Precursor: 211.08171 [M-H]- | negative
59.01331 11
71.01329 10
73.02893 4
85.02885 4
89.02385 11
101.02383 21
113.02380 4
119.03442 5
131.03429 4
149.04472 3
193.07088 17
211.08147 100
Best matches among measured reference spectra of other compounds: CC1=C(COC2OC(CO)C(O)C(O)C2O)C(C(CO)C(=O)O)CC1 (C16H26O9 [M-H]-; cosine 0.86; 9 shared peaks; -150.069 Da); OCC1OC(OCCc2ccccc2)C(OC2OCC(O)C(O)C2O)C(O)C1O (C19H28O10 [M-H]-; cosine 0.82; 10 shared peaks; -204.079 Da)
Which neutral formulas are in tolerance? C8H15ClF2N2 (-0.9 ppm), C6H11F3N4O (+2.3 ppm), C7H16O7 (-2.9 ppm), C8H17FO3S (+3.5 ppm)
Determine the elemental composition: C7H16O7
Number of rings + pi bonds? 0
Assigned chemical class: Organooxygen compounds
npclassifier: Carbohydrates / Saccharides
Moieties: alcohol
Compound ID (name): Perseitol
What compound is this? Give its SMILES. OCC(O)C(O)C(O)C(O)C(O)CO
Which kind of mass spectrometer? Orbitrap ID-X
Collision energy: NCE 20
